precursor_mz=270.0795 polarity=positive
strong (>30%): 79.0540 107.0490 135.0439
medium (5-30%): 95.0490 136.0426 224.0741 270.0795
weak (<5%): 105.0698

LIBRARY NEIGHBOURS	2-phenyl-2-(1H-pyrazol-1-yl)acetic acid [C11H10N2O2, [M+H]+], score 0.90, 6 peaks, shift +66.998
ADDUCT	[M+H]+
CANDIDATE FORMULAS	C12H15NO4S (+0.2 ppm), C10H9F2N5O2 (-0.8 ppm), C15H12ClN3 (+0.9 ppm), C13H8FN5O (+3.5 ppm), C13H11N5S (-4.8 ppm); 11 CHNOPSFCl formulas within 5 ppm
FORMULA	C12H15NO4S
PRECURSOR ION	C12H16NO4S+
FRAGMENTS	135.0439 C8H7O2+, 107.0490 C7H7O+, 79.0540 C6H7+
SMILES	O=C(O)C(c1ccccc1)N1CCS(=O)(=O)CC1
INSTRUMENT	Orbitrap ID-X
COLLISION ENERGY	stepped or merged NCE 20/30/60
